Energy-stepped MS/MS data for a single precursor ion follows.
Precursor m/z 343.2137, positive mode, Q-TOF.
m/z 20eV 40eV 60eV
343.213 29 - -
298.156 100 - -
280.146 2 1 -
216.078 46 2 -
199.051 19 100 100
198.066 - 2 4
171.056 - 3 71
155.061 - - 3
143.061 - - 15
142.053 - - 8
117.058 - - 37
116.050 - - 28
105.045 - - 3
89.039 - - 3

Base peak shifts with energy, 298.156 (C17H20N3O2+) first, then 199.051 (C11H7N2O2+) at the top of the ramp.
In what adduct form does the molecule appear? [M+H]+
Give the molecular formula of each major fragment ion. 298.156 C17H20N3O2+; 216.078 C11H10N3O2+; 199.051 C11H7N2O2+; 171.056 C10H7N2O+; 143.061 C9H7N2+
Q: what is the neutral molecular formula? C19H26N4O2
Molecule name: N-[2-(dimethylamino)-2-ethylbutyl]-6-oxo-1,6-dihydro-[2,4'-bipyridine]-5-carboxamide
Please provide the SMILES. CCC(CC)(CNC(=O)c1ccc(-c2ccncc2)[nH]c1=O)N(C)C
